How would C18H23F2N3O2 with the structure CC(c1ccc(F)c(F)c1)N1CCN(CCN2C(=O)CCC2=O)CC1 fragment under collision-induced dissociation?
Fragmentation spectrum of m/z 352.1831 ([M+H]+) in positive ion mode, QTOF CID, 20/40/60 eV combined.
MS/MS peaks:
strong (>30%): 126.0554 141.0515 212.1399 352.1840
medium (5-30%): 101.0389 121.0452
Ion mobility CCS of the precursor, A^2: 186.1
